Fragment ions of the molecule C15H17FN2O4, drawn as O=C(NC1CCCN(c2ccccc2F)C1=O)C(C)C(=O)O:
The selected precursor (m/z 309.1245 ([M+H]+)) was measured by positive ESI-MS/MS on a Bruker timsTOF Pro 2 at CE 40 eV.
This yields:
164.088 (999), 235.089 (203), 124.056 (142), 191.099 (114), 122.041 (93), 70.066 (73), 192.083 (49), 83.014 (40), 207.094 (31), 209.109 (20)
